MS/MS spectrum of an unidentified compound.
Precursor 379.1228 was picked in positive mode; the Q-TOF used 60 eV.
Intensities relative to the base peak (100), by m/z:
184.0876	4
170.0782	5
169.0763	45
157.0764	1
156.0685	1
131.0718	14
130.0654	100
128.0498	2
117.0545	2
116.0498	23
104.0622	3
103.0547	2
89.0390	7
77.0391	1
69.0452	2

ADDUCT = [M+H]+
NEUTRAL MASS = 378.1150
PRECURSOR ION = C20H19N4O2S+
FRAGMENTS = 184.0876 C11H10N3+; 169.0763 C11H9N2+; 130.0654 C9H8N+; 116.0498 C8H6N+; 89.0390 C7H5+
FORMULA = C20H18N4O2S
RDBE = 14
GROUPS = aniline nitrogen, nitrile, sulfonamide, benzene ring, imidazole
SMILES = c1cc(C#N)cc(CS(=O)(=O)N2CC(n3ccnc3)Cc3ccccc32)c1
